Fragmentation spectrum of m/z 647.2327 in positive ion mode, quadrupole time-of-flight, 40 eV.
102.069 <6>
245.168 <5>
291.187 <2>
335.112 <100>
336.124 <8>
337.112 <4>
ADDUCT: [2M+Na]+
FORMULA: C16H16N4O3
SMILES: c1(OC)cccc(-c2cc(NC(=O)c3cc(C)no3)n(C)n2)c1
